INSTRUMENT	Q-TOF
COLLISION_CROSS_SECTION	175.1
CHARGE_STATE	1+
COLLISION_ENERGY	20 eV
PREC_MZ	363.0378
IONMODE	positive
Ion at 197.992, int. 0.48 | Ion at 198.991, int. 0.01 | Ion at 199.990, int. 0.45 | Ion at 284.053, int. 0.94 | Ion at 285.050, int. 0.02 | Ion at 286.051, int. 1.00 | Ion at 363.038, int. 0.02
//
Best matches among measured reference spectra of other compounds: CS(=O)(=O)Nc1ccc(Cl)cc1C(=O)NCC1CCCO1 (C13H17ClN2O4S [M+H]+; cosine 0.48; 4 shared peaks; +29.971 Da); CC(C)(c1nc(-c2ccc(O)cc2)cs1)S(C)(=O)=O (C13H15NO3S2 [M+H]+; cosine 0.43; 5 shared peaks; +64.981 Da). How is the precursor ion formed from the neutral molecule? [M+H]+. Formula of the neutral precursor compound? C13H19BrN2O3S. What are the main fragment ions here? 284.053 C12H17BrN2O+, 197.992 C8H9BrN+. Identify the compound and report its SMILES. Cc1cc(N(CC(=O)NC(C)C)S(C)(=O)=O)ccc1Br.
